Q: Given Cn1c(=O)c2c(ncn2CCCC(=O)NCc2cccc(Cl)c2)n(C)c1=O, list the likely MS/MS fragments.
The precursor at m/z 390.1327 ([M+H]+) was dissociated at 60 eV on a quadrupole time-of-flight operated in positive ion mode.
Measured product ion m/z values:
m/e  I %
89.0388  6
125.0158  100
137.0720  7
164.0814  3
192.0776  8
